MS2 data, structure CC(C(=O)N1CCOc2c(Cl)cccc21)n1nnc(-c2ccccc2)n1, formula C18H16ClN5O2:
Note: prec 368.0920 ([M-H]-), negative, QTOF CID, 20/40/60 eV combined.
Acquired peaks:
strong (>30%): 168.0224
medium (5-30%): 145.0514 131.0365
weak (<5%): 117.0468 142.0079 84.0475 117.0442
